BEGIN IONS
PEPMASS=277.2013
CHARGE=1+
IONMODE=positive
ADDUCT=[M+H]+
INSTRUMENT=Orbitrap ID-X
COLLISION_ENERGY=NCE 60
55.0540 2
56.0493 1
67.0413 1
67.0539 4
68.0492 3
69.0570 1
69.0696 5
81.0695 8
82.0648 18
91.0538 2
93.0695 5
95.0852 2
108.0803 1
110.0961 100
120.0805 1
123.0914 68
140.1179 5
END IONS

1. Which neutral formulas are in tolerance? C14H28O5 (+1.3 ppm), C8H21FN10 (+2.0 ppm), C15H24N4O (-3.6 ppm); 4 CHNOPSFCl formulas within 5 ppm
2. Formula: C15H24N4O
3. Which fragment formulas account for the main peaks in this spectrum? 140.1179 C7H14N3+; 123.0914 C7H11N2+; 110.0961 C7H12N+; 93.0695 C7H9+; 82.0648 C5H8N+; 81.0695 C6H9+; 69.0696 C5H9+; 67.0539 C5H7+
4. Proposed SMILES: Cc1cc(CCNC(=O)C23CCCC2NCC3)nn1C
5. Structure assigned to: rac-(3aR,6aS)-N-[2-(1,5-dimethyl-1H-pyrazol-3-yl)ethyl]-octahydrocyclopenta[b]pyrrole-3a-carboxamide
